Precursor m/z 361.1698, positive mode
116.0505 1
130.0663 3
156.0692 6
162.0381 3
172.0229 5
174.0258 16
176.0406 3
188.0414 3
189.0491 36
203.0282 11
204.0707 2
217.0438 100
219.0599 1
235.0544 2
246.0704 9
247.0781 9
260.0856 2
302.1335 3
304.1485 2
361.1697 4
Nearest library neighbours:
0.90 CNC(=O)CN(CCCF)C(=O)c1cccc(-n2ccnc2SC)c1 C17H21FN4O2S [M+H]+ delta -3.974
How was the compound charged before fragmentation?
[M+H]+
Elemental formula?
C18H24N4O2S
Assign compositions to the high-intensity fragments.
246.0704 C12H12N3OS+; 217.0438 C11H9N2OS+; 203.0282 C10H7N2OS+; 189.0491 C10H9N2S+; 174.0258 C9H6N2S+
What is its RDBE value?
9
Assigned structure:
CNC(=O)CN(CC(C)C)C(=O)c1cccc(-n2ccnc2SC)c1
Which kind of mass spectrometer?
Bruker timsTOF Pro 2
CE:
40 eV
CCS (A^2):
190.6
